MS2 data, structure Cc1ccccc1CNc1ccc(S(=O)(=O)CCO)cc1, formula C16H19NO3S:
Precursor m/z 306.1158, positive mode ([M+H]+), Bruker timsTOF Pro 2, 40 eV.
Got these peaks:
tall (> 30 %)	93.058 [C6H7N+], 104.063 [C8H8+], 105.070 [C8H9+], 130.029, 182.097 [C13H12N+], 196.112 [C14H14N+]
medium (5–30 %)	106.066 [C7H8N+], 197.119
Collision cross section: 174.6
